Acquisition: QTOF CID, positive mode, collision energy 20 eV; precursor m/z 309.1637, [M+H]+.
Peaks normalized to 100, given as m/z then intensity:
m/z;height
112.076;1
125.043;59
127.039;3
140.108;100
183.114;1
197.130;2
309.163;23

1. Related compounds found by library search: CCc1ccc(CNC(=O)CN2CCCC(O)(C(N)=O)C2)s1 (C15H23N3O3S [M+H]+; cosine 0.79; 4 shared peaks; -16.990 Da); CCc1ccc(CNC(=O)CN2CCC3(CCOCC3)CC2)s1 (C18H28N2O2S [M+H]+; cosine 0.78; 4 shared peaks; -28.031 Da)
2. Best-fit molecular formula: C16H24N2O2S
3. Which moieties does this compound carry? amide; tertiary amine; morpholine; thiophene
4. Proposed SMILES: CCc1ccc(CNC(=O)C2(N3CCOCC3)CCC2)s1
